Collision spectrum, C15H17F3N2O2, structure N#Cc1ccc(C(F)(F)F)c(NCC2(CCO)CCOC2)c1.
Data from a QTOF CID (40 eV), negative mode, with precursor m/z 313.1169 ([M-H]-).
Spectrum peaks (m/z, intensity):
<p m="185.0331" h="100"/> <p m="273.1051" h="62"/> <p m="156.0326" h="60"/> <p m="169.0410" h="60"/> <p m="141.0461" h="59"/> <p m="255.0940" h="58"/> <p m="243.0943" h="56"/> <p m="198.0599" h="52"/>
Ion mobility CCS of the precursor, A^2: 165.0
